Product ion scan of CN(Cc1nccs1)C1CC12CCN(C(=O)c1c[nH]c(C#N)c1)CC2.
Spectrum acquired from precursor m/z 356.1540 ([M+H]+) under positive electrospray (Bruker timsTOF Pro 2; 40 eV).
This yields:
81.0702;58 [C6H9+] 82.0652;57 [C5H8N+] 91.0542;50 [C7H7+] 93.0699;39 [C7H9+] 95.0728;32 [C6H9N+] 96.0809;133 [C6H10N+] 98.0060;250 [C4H4NS+] 108.0810;847 [C7H10N+] 110.0968;1000 [C7H12N+] 119.0244;570 [C6H3N2O+] 122.0969;34 [C8H12N+] 124.1123;88 [C8H14N+] 136.1123;79 [C9H14N+] 153.1390;117 [C9H17N2+] 226.0984;38 [C13H12N3O+] 271.1561;281 [C15H19N4O+]
Ion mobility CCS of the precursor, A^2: 184.5
